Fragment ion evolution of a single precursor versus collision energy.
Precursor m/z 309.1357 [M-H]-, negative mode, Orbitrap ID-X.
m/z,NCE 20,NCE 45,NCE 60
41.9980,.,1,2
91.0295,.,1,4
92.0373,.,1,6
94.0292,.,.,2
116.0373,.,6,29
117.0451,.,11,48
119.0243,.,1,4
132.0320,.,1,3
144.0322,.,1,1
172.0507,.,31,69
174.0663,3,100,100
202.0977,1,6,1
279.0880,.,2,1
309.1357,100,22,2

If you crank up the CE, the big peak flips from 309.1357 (C17H17N4O2-) to 174.0663 (C9H8N3O-).
Q: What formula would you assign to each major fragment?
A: 174.0663 C9H8N3O-; 172.0507 C9H6N3O-; 117.0451 C7H5N2-; 116.0373 C7H4N2-
Q: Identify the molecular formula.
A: C17H18N4O2
Q: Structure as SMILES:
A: [nH]1cnc2ccc(C(=O)N(C)Cc3cccnc3OCC)cc12
Q: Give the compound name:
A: N-[(2-ETHOXYPYRIDIN-3-YL)METHYL]-N-METHYL-1H-1,3-BENZODIAZOLE-5-CARBOXAMIDE
